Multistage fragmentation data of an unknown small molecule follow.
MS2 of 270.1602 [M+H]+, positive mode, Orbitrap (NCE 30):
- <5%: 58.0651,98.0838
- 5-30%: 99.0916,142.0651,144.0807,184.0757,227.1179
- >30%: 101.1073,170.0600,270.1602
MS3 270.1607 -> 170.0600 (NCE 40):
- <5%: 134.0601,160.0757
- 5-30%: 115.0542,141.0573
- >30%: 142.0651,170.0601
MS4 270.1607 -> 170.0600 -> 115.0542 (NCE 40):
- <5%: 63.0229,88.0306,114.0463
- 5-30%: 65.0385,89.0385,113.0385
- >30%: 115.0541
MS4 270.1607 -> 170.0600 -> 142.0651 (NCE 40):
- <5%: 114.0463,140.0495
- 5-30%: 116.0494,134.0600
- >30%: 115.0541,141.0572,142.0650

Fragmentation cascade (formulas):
C16H20N3O+ -(C5H12N2)-> C11H8NO+ -(C2HNO)-> C9H7+
C16H20N3O+ -(C5H12N2)-> C11H8NO+ -(CO)-> C10H8N+
Question: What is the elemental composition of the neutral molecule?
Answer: C16H19N3O
Question: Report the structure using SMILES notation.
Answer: CN1CCN(C(=O)Cc2cccc3ncccc23)CC1
